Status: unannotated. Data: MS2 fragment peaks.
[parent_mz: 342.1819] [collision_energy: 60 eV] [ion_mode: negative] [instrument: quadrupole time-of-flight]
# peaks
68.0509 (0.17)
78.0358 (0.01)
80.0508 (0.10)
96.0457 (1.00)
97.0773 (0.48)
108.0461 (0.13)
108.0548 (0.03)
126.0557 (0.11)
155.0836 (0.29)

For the [M-H]- case the neutral comes to 342.1819 + 1.0073 = 343.1892 Da.
Candidates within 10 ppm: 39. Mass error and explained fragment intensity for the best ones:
C19H25N3O3 -1.2 ppm, 100%
C14H26ClN7O +1.3 ppm, 100%
C13H26N7O2P +1.8 ppm, 100%
C12H25N9OS -3.2 ppm, 100%
Equal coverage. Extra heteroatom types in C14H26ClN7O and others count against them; C19H25N3O3 stands (-1.2 ppm, RDBE 9).
Product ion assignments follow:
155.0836 C7H11N2O2-, loss of C12H13NO
126.0557 C6H8NO2-, loss of C13H16N2O
108.0461 C6H6NO-, loss of C13H18N2O2
97.0773 C5H9N2-, loss of C14H15NO3
96.0457 C5H6NO-, loss of C14H18N2O2
80.0508 C5H6N-, loss of C14H18N2O3
68.0509 C4H6N-, loss of C15H18N2O3
Possible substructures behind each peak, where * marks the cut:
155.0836 *N1CCC2(CC1)NC(=O)CO2
108.0461 *C(=O)NCC1CC(*)C1
80.0508 *NCC1CC(*)C1
ID: O=C1COC2(CCN(C(=O)NCC3CC(c4ccccc4)C3)CC2)N1  FORMULA: C19H25N3O3
